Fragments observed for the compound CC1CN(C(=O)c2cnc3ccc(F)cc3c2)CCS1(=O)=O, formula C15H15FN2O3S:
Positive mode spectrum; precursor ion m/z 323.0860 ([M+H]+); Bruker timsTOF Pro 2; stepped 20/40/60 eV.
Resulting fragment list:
101.0390 3% | 128.0500 2% C9H6N+ | 146.0407 21% C9H5FN+ | 148.0563 21% C9H7FN+ | 161.0639 3% | 174.0361 7% | 176.0514 39% C10H7FNO+ | 323.0879 100% C15H16FN2O3S+
Collision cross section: 172.5
